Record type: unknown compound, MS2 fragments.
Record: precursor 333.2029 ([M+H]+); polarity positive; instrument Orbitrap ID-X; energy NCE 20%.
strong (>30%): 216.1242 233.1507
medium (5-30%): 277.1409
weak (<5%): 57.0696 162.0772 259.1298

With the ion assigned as [M+H]+, the free molecule has mass 333.2029 - 1.0073 = 332.1956.
5 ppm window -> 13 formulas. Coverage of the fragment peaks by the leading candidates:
C11H25ClN10 +1.2 ppm, 15%
C16H24N6O2 -1.4 ppm, 100%
C18H27F3O2 -2.1 ppm, 76%
C15H28N2O6 +2.7 ppm, 64%
Note: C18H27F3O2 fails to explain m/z 216.1242, but C16H24N6O2 accounts for it as C11H14N5+.
Note: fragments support C16H24N6O2 best. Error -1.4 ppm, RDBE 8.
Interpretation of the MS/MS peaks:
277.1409 C12H17N6O2+, loss of butene (C4H8)
233.1507 C11H17N6+, loss of C5H8O2 (Boc group as isobutene + CO2)
216.1242 C11H14N5+, loss of C5H11NO2
Observed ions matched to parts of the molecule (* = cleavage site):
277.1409 *OC(=O)NC1CCN(c2nccn3c(C)nnc23)CC1
233.1507 *NC1CCN(c2nccn3c(C)nnc23)CC1
216.1242 *C1CCN(c2nccn3c(C)nnc23)CC1
Formula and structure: C16H24N6O2; Cc1nnc2c(N3CCC(NC(=O)OC(C)(C)C)CC3)nccn12
